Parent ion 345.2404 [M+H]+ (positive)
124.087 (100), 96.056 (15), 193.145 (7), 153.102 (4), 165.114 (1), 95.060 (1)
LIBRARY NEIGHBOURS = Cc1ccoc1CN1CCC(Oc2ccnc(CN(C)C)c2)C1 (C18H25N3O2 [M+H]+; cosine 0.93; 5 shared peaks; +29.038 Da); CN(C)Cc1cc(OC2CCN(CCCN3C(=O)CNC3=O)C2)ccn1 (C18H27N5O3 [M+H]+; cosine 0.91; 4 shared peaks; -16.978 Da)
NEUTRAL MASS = 344.2325
CANDIDATE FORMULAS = C18H28N6O (+1.9 ppm), C17H32F4O2 (-2.1 ppm), C18H36N2S2 (+3.3 ppm); 18 CHNOPSFCl formulas within 10 ppm
FORMULA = C18H28N6O
FRAGMENTS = 193.145 C10H17N4+, 153.102 C8H13N2O+, 124.087 C6H10N3+, 96.056 C4H6N3+
SMILES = CCn1nc(C)c(CN2CCC(Oc3ccnc(CN(C)C)c3)C2)n1
INSTRUMENT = Bruker timsTOF Pro 2
COLLISION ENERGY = 40 eV
CCS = 187.9
